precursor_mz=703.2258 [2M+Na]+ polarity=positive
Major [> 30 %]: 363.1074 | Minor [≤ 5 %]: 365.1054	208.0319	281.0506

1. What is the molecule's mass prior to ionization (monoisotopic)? 340.1181
2. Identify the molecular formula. C12H19F3N4O2S
3. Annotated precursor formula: C24H38F6N8NaO4S2+
4. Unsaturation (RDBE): 4
5. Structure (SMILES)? Cc1nc(S(=O)(=O)N2CCCN(CC(F)(F)F)CC2)cn1C
6. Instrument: Bruker timsTOF Pro 2
7. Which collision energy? stepped 20/40/60 eV
8. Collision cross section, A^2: 247.8
